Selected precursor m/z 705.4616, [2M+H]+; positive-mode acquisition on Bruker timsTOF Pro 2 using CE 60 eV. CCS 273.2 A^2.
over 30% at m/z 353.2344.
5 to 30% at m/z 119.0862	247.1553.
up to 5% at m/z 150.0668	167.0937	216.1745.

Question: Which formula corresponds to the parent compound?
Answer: C21H28N4O
Question: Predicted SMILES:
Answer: n1cn2c(n1)CCC(C(=O)NCC1(c3ccc(C)cc3C)CCCC1)C2
